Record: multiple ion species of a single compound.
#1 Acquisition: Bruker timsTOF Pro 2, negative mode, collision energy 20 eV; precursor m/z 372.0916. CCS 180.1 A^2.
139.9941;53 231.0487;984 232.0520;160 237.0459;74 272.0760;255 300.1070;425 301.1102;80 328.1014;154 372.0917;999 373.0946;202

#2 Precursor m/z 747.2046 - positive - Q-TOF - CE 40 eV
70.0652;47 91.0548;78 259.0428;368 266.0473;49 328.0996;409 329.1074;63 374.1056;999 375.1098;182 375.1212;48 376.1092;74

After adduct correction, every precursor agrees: 373.0989 from 372.0916 as [M-H]-; 373.0987 from 747.2046 as [2M+H]+.
{"formula": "C19H19NO5S", "fragments": "from the [M-H]- precursor, 328.1014 C18H18NO3S-, 300.1070 C17H18NO2S-, 272.0760 C15H14NO2S-, 237.0459 C11H11NO3S-, 231.0487 C13H11O2S-", "name": "(2R)-1-(4-phenylmethanesulfonylbenzoyl)pyrrolidine-2-carboxylic acid", "smiles": "O=C(O)C1CCCN1C(=O)c1ccc(S(=O)(=O)Cc2ccccc2)cc1"}
